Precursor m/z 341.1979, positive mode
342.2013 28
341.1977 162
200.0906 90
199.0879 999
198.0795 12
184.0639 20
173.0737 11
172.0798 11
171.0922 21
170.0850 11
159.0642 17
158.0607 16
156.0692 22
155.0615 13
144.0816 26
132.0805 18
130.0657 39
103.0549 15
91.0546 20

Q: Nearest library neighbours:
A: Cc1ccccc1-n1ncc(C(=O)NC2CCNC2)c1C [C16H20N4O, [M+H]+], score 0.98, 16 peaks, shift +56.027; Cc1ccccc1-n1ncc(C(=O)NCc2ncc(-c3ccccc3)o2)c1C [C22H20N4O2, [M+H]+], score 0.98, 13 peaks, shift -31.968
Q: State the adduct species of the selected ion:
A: [M+H]+
Q: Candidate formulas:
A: C19H24N4O2 (+2.1 ppm), C12H29FN6S2 (+8.0 ppm), C12H29N4O5P (+9.0 ppm); 39 CHNOPSFCl formulas within 10 ppm
Q: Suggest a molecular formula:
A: C19H24N4O2
Q: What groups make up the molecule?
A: amide, tertiary amine, benzene ring, morpholine, pyrrolidine, pyrazole
Q: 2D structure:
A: Cc1ccccc1-n1ncc(C(=O)N2CC3OCCN(C)C3C2)c1C
Q: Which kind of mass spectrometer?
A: Bruker timsTOF Pro 2
Q: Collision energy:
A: stepped 20/40/60 eV
Q: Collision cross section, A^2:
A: 191.2
